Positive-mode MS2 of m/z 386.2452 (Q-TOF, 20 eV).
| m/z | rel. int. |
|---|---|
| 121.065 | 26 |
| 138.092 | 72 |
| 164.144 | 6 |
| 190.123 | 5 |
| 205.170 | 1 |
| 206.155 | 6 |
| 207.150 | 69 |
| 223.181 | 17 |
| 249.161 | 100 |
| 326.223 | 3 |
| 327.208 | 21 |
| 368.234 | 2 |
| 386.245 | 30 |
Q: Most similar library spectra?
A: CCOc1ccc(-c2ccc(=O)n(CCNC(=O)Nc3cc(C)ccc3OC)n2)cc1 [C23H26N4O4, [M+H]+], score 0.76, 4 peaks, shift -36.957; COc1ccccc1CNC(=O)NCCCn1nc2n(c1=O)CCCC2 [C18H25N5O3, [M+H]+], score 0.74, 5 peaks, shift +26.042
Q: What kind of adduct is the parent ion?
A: [M+H]+
Q: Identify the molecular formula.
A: C22H31N3O3
Q: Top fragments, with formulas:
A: 327.208 C20H27N2O2+; 249.161 C14H21N2O2+; 223.181 C13H23N2O+; 207.150 C12H19N2O+; 206.155 C13H20NO+; 164.144 C11H18N+; 138.092 C8H12NO+; 121.065 C8H9O+
Q: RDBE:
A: 9
Q: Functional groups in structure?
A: amide; phenol; urea; benzene ring
Q: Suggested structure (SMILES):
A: CC(=O)NC1(CNC(=O)NCCc2ccc(O)cc2)C2CC3CC(C2)CC1C3
